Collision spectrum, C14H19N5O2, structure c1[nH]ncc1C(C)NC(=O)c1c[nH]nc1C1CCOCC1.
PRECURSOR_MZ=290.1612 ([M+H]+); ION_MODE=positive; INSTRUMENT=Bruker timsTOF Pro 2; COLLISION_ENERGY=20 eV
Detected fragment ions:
# short (up to 5%)
133.0763 178.0980
# medium (5 to 30%)
196.1086
# tall (over 30%)
95.0605 179.0824
CCS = 169.8
